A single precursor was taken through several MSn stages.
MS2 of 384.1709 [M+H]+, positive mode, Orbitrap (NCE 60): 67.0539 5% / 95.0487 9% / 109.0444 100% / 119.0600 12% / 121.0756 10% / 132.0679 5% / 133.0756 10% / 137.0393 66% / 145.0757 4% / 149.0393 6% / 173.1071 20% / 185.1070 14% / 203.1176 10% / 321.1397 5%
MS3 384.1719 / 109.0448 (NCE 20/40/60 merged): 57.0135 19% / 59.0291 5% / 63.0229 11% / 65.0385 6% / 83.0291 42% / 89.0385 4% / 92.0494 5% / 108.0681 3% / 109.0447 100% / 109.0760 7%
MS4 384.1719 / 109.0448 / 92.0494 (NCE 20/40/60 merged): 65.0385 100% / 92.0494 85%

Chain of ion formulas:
C21H23FN3O3+, minus C14H17N3O3 gives C7H6F+
{"formula": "C21H22FN3O3", "smiles": "NC(=O)C1CCN(c2ccccc2NC(=O)C2Cc3cc(F)ccc3O2)CC1"}
